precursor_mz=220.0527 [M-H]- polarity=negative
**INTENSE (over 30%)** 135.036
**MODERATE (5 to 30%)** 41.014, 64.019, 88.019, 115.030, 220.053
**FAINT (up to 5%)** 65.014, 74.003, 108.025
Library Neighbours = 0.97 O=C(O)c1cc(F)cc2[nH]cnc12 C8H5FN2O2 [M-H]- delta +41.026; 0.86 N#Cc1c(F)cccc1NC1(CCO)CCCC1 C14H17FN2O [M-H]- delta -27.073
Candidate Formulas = C10H8FN3O2 (-0.4 ppm), C11H12NO2P (-2.7 ppm), C5H9ClFN7 (+3.5 ppm), C5H11F4N3S (-4.5 ppm), C13H7N3O (+4.8 ppm); 7 CHNOPSFCl formulas within 5 ppm
Formula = C10H8FN3O2
Groups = carboxylic acid, benzene ring, aryl fluoride
Name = 2-(4-fluorophenyl)-5-methyl-2H-1,2,3-triazole-4-carboxylic acid
Smiles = n1(-c2ccc(F)cc2)nc(C)c(C(=O)O)n1
Instrument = Orbitrap ID-X
Collision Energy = merged NCE 15/20/60
